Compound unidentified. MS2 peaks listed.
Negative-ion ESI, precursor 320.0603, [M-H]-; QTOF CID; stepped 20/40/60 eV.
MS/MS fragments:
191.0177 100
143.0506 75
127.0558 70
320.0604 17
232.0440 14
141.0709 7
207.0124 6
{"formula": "C15H15NO5S", "smiles": "O=C(O)C1COCCN1S(=O)(=O)c1cccc2ccccc12"}
